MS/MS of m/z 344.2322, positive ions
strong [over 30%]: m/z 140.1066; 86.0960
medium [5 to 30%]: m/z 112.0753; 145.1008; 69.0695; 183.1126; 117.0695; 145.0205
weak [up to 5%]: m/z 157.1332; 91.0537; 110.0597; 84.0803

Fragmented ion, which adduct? [M+H]+
Q: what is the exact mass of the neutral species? 343.2260
Possible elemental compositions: C20H29N3O2 (-3.1 ppm), C12H31ClFN7O (-3.9 ppm), C16H25N9 (+4.8 ppm); 10 CHNOPSFCl formulas within 5 ppm
Give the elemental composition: C20H29N3O2
What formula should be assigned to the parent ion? C20H30N3O2+
Fragment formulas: 145.1008 C11H13+; 140.1066 C8H14NO+; 112.0753 C6H10NO+; 86.0960 C5H12N+; 69.0695 C5H9+
Connectivity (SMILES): O=C(NCCC(=O)N1CCCCC1)NCC1CCCc2ccccc21
Instrument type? Orbitrap ID-X
Energy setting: NCE 60%
